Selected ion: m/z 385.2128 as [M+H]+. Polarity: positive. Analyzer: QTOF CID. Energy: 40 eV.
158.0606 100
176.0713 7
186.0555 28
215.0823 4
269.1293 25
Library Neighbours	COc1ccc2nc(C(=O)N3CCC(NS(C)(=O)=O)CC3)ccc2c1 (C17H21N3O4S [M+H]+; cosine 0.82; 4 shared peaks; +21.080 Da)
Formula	C22H28N2O4
Precursor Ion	C22H29N2O4+
Fragments	269.1293 C16H17N2O2+, 215.0823 C12H11N2O2+, 186.0555 C11H8NO2+, 158.0606 C10H8NO+
Rdbe	10
Groups	amide, methoxy, benzene ring, pyridine, piperidine
Smiles	COc1ccc2nc(C(=O)N3CCC(OCC4CCCCO4)CC3)ccc2c1
